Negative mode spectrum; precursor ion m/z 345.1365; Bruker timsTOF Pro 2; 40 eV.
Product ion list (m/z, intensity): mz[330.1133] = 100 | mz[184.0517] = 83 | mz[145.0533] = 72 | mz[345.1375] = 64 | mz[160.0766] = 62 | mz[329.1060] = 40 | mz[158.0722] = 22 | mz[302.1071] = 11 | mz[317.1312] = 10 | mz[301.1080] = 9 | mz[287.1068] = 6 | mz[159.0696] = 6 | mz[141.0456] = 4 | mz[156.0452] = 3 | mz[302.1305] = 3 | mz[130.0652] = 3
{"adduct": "[M-H]-", "neutral_mass": "346.1430", "formula": "C20H18N4O2", "fragments": "330.1133 C19H14N4O2-, 184.0517 C10H6N3O-, 160.0766 C10H10NO-", "smiles": "CC1(C)C(=O)Nc2ccc(C(=O)Nc3ccc(-c4cc[nH]n4)cc3)cc21"}
